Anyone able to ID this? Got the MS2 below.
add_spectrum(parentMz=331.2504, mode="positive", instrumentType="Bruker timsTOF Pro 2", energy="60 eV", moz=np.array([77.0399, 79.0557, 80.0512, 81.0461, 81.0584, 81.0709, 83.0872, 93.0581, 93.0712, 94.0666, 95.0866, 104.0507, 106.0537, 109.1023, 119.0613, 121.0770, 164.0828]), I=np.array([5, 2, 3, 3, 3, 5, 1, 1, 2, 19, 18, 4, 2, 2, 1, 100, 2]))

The [M+H]+ assignment implies a neutral mass of 331.2504 - 1.0073 = 330.2431 Da.
Candidate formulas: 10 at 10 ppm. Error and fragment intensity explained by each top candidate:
C16H31FN4O2 +0.1 ppm, 34%
C17H35N2O2P -1.5 ppm, 34%
C19H30N4O +3.5 ppm, 98%
C12H27FN10 +8.2 ppm, 95%
The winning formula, C19H30N4O, shows a +3.5 ppm deviation and RDBE 7.
Annotated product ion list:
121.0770 C7H9N2+, loss of C12H22N2O
95.0866 C7H11+, loss of C12H20N4O
94.0666 C6H8N+, loss of C13H23N3O
81.0709 C6H9+, loss of C13H22N4O
77.0399 C6H5+, loss of C13H26N4O
Interpreted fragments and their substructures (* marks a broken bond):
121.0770 *C1CCc2cn[nH]c2C1
81.0709 *C1(*)CCCCC1
ID: O=C(NC1CCC2(CCCCC2)CC1)NC1CCc2cn[nH]c2C1  FORMULA: C19H30N4O
